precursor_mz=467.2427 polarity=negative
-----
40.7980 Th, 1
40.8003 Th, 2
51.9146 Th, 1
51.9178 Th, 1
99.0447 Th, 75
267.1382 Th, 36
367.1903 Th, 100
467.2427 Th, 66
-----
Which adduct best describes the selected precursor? [M-H]-
Which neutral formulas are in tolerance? C20H39F2N4O2PS (+0.1 ppm), C18H37ClF4N4O3 (+2.0 ppm), C22H41ClO8 (+2.1 ppm), C28H36O6 (-2.6 ppm); 69 CHNOPSFCl formulas within 5 ppm
What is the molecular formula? C28H36O6
Identify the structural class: Benzene and substituted derivatives / Diphenylmethanes
Give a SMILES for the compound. CCC(C)(Oc1ccc(C2(c3ccc(OC(C)(CC)C(=O)O)cc3)CCCCC2)cc1)C(=O)O
Name: clinofibrate
Instrument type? Orbitrap ID-X
Which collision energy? NCE 20
